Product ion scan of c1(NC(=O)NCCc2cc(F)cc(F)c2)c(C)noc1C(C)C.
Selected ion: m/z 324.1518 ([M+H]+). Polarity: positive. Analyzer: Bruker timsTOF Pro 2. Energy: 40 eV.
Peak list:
abundant (>30%): 124.076 [C7H10NO+]; 114.092
less abundant (5-30%): 141.103 [C7H13N2O+]; 141.051 [C8H7F2+]; 121.045; 96.081 [C6H10N+]; 86.097; 82.066 [C5H8N+]
CCS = 175.4
